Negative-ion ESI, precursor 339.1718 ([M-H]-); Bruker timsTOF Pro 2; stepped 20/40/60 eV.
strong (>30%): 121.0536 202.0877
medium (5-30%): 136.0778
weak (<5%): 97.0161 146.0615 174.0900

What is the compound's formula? C20H24N2O3
Proposed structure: COc1ccc(C)cc1NC(=O)CCC(=O)NC(C)c1ccccc1
